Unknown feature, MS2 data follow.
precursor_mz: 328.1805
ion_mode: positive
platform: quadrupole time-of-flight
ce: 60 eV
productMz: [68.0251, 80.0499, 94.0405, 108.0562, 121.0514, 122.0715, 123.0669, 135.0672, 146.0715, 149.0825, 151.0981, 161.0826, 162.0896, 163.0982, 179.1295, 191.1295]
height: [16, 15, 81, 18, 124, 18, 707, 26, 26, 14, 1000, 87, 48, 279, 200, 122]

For [M+H]+ the neutral molecule weighs 328.1805 - 1.0073 = 327.1732.
28 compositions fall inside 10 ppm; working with C14H25N5O2S (+1.0 ppm; RDBE 5).
Breaking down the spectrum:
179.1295 C9H15N4+, loss of C5H11NO2S
163.0982 C8H11N4+, loss of C6H15NO2S
151.0981 C7H11N4+, loss of C7H15NO2S
123.0669 C5H7N4+, loss of C9H19NO2S
121.0514 C5H5N4+, loss of C9H21NO2S
Match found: C14H25N5O2S / CCNS(=O)(=O)C1CCN(c2nnc(C3CCC3)n2CC)C1
